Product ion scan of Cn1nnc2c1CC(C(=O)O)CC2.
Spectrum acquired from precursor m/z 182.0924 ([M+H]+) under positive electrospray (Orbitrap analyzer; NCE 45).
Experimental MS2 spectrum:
peak_mz	Relative	ion
42.0338	16.6
58.0286	28.5
67.0540	49.8	C5H7+
79.0540	15.3
93.0571	17.5
94.0649	5.4
95.0490	5.5
108.0806	39.0
110.0711	36.1	C5H8N3+
112.0391	4.4
136.0868	19.3	C7H10N3+
182.0924	100.0	C8H12N3O2+
